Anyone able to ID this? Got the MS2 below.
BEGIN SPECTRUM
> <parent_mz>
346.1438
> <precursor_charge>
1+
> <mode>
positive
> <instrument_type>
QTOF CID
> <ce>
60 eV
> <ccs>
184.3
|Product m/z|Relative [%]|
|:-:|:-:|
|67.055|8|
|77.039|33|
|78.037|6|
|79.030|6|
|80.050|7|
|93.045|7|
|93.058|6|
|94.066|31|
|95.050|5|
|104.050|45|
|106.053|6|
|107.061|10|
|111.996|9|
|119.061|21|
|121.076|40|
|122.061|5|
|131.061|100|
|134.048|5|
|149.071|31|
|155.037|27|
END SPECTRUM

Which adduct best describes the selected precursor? [M+H]+. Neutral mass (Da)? 345.1356. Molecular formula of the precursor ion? C17H21ClN5O+. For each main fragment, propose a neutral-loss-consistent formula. 155.037 C7H8ClN2+; 149.071 C8H9N2O+; 131.061 C8H7N2+; 121.076 C7H9N2+; 119.061 C7H7N2+; 111.996 C5H3ClN+; 107.061 C6H7N2+; 104.050 C7H6N+. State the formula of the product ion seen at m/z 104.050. C7H6N+. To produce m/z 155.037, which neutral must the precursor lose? C10H13N3O. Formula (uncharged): C17H20ClN5O. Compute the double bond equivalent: 10. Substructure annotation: amide; pyridine; piperazine; pyrimidine; aryl chloride. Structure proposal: CC(C)c1ncncc1C(=O)N1CCN(c2ccc(Cl)cn2)CC1.
